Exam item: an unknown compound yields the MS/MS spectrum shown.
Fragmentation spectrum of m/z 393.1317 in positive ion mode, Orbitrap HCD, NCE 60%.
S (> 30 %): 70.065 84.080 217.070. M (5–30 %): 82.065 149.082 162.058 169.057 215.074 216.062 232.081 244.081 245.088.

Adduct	[M+H]+
Neutral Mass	392.1242
Precursor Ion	C14H20F3N6O2S+
Fragments	244.081 C9H9F3N5+; 232.081 C8H9F3N5+; 217.070 C8H8F3N4+; 162.058 C6H12NO2S+; 149.082 C7H9N4+; 84.080 C5H10N+; 82.065 C5H8N+; 70.065 C4H8N+
Diagnostic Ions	70.065 = pyrrolinium (proline/pyrrolidine immonium)
Formula	C14H19F3N6O2S
Rdbe	7
Groups	sulfonamide, pyrrolidine, trifluoromethyl
Smiles	Cc1c(NCC2CCCN2S(C)(=O)=O)nn2c(C(F)(F)F)nnc2c1C
